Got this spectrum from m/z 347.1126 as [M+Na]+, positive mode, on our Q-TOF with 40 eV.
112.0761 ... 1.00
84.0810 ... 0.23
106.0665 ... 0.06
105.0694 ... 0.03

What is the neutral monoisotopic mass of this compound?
324.1241
Formula:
C16H21ClN2O3
What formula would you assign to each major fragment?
112.0761 C6H10NO+, 84.0810 C5H10N+
Which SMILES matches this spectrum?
CC(C)Oc1ccc(NC(=O)C2CCCC(=O)N2C)c(Cl)c1
Identity:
N-[2-chloro-4-(propan-2-yloxy)phenyl]-1-methyl-6-oxopiperidine-2-carboxamide
